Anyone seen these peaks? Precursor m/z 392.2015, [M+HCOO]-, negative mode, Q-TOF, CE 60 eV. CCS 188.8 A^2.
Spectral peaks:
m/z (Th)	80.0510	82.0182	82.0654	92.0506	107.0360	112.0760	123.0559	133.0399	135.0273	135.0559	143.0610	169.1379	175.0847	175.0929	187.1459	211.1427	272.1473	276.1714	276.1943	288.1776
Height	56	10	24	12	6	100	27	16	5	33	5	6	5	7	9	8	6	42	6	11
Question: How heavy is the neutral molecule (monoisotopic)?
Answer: 347.2020
Question: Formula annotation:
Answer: C16H27F2N3O3
Question: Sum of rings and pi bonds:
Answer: 4
Question: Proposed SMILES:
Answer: O=C(CN1CC(F)(F)CC1CO)NCCCN1CCCCCC1=O
